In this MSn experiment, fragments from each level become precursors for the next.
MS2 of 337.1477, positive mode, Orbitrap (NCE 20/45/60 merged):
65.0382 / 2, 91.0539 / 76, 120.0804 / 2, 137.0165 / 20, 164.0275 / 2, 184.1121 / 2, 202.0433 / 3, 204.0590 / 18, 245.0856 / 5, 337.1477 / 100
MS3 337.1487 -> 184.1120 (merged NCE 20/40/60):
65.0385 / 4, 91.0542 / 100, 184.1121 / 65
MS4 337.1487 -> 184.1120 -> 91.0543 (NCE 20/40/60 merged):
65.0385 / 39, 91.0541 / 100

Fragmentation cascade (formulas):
C19H21N4S+ -(C6H7N3S)-> C13H14N+ -(C6H7N)-> C7H7+
adduct	[M+H]+
formula	C19H20N4S
smiles	c1ccc(CN2CC3CN(c4nc5cnccc5s4)CC3C2)cc1
